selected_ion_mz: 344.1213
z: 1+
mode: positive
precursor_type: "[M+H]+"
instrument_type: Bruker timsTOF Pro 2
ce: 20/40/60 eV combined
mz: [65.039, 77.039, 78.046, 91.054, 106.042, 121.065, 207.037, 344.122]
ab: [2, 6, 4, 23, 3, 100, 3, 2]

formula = C18H15F2N3O2
smiles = COc1cccc(CNC(=O)c2ccn(-c3c(F)cccc3F)n2)c1
